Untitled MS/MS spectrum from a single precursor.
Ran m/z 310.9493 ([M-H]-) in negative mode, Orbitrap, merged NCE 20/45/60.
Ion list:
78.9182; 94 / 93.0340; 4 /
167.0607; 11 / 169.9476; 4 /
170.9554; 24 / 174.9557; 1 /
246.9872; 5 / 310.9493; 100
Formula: C11H9BrN2O2S
Smiles: O=S(=O)(Nc1ccc(Br)cn1)c1ccccc1
